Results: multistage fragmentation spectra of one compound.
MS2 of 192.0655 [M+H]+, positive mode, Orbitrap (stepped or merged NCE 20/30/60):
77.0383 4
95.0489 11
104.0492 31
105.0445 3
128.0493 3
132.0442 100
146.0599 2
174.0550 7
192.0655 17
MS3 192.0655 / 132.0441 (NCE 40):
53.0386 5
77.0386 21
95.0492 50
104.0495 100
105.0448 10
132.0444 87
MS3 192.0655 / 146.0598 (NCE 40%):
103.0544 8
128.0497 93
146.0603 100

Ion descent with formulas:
C10H10NO3+, minus C2H4O2 gives C8H6NO+
C10H10NO3+, minus CH2O2 gives C9H8NO+
Molecular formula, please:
C10H9NO3
Identify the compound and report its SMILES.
c1cccc2c1C(CC(=O)O)NC2=O
